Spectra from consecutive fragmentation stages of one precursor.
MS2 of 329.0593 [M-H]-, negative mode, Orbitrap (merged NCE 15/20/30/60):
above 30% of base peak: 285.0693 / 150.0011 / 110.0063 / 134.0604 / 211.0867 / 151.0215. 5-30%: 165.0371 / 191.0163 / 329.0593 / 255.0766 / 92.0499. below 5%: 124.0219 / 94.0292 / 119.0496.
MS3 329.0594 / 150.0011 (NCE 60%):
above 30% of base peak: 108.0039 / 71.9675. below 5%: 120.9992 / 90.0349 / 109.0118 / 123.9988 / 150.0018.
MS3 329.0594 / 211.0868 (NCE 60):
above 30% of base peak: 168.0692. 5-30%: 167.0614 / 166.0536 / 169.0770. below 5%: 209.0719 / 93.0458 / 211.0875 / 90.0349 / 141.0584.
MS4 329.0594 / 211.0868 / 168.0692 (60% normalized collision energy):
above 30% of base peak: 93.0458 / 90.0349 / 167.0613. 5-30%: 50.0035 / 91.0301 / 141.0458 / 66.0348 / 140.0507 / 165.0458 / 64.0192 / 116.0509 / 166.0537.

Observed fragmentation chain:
C16H13N2O4S-, minus C9H9NO3 gives C7H4NOS-
Q: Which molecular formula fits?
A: C16H14N2O4S
Q: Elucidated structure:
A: CC(=O)c1ccc(NC(=O)CSc2ncccc2C(=O)O)cc1
